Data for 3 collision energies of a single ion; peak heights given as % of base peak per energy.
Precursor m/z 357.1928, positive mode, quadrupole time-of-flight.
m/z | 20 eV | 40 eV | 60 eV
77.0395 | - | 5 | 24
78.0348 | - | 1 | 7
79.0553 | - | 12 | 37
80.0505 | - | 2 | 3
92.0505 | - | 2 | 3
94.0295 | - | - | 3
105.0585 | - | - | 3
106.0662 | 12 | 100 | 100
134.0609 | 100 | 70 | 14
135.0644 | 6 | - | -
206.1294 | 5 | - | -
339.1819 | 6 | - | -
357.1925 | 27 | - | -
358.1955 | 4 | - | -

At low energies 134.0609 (C8H8NO+) dominates the spectrum; 106.0662 (C7H8N+) does so at high energies.
1. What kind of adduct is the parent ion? [M+H]+
2. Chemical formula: C19H24N4O3
3. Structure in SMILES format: O=C(NCC1CC(c2nc(C3CC3)no2)CC1O)c1cccn1C1CC1
